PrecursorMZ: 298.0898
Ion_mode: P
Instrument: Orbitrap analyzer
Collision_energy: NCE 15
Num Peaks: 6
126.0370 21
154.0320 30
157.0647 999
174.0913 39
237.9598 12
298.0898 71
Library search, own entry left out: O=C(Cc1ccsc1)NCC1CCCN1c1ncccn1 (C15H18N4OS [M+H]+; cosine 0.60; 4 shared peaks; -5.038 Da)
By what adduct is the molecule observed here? [M+H-H2O]+
Formulas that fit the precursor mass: C17H17NO3S (+0.6 ppm), C7H13ClF3N9 (-1.2 ppm), C10H17N7OS2 (-1.6 ppm), C10H23ClN3O2PS (-2.0 ppm), C10H11F6N5 (+3.9 ppm); 24 CHNOPSFCl formulas within 5 ppm
Suggest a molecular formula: C17H17NO3S
Degree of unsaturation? 10
Output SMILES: O=C(Cc1cccs1)NCCC(O)c1cc2ccccc2o1
